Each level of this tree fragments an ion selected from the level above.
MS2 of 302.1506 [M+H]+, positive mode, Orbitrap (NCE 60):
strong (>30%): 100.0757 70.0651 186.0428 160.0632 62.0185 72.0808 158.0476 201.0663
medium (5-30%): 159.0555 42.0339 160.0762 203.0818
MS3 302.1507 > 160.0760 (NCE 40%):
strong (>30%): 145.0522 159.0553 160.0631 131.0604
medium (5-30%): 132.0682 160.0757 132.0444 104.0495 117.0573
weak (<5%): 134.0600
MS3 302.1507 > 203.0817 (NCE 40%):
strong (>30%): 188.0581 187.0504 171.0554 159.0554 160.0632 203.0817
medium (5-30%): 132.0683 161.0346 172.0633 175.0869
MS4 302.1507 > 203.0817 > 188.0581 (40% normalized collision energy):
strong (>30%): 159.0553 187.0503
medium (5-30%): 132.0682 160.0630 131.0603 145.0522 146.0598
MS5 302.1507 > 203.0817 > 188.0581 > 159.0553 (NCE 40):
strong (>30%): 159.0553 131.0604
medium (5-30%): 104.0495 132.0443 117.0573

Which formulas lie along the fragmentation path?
C16H20N3O3+ -(C6H10N2O2)-> C10H10NO+
C16H20N3O3+ -(C5H9NO)-> C11H11N2O2+ -(CH3)-> C10H8N2O2+ -(CHO)-> C9H7N2O+
{"formula": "C16H19N3O3", "smiles": "COc1ccc(NC(=O)C2CN(C)CCO2)c2cccnc12"}
